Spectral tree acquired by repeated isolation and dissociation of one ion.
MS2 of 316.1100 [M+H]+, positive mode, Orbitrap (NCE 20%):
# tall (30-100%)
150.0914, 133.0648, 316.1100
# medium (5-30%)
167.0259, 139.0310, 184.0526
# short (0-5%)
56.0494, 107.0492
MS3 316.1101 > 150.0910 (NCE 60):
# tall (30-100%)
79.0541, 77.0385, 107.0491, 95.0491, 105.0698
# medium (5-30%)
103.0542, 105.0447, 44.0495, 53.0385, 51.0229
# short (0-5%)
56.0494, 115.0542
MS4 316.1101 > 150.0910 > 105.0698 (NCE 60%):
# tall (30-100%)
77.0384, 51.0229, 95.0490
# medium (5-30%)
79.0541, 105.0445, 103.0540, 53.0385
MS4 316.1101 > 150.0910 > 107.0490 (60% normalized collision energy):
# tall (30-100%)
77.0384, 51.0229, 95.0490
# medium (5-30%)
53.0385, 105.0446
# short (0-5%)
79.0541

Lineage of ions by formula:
C18H19ClNO2+ -(C9H7ClO)-> C9H12NO+ -(CH3NO)-> C8H9+
C18H19ClNO2+ -(C9H7ClO)-> C9H12NO+ -(C2H5N)-> C7H7O+
formula: C18H18ClNO2
smiles: O=C(CCc1cccc(Cl)c1)NCC1COc2ccccc21
